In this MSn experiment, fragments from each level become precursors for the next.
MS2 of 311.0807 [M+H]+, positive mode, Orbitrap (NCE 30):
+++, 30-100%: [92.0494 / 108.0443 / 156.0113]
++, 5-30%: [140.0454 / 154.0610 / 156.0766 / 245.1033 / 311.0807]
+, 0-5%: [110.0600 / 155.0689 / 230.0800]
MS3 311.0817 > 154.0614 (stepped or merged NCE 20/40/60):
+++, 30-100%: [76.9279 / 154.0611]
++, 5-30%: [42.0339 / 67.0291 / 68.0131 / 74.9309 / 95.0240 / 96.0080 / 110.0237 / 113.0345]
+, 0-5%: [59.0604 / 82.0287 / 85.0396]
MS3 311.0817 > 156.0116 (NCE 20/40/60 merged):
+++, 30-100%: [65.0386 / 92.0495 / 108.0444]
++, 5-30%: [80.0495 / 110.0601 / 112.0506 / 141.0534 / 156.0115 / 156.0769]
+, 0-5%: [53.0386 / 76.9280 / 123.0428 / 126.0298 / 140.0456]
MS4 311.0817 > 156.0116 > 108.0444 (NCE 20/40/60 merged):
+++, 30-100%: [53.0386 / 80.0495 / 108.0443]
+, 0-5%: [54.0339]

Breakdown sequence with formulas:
C12H15N4O4S+ -(C6H7NO2S)-> C6H8N3O2+
C12H15N4O4S+ -(C6H9N3O2)-> C6H6NO2S+ -(OS)-> C6H6NO+
formula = C12H14N4O4S
name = Sulfadoxine
smiles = COc1ncnc(NS(=O)(=O)c2ccc(N)cc2)c1OC
